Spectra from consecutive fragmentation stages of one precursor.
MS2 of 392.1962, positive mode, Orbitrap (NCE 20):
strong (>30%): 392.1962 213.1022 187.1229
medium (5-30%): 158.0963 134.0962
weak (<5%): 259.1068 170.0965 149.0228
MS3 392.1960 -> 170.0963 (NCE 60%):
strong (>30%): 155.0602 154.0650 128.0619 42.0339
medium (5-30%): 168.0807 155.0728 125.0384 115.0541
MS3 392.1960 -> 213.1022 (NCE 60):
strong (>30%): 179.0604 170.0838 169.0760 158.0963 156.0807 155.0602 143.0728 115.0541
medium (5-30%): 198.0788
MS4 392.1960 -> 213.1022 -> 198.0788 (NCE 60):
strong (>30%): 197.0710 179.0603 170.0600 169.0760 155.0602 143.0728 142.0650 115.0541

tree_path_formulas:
C23H26N3O3+ -(C11H14N2O3)-> C12H12N+
C23H26N3O3+ -(C10H13NO2)-> C13H13N2O+ -(CH3)-> C12H10N2O+
How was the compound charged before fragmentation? [M+H]+. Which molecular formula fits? C23H25N3O3. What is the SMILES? C(=O)(Cc1ccc(NC(=O)N2CCc3cn(C)c4cccc(c34)C2)cc1)OCC. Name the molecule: ETHYL 2-(4-{[(1-METHYL-1,3,4,6-TETRAHYDRO-5H-AZEPINO[5,4,3-CD]INDOL-5-YL)CARBONYL]AMINO}PHENYL)ACETATE.
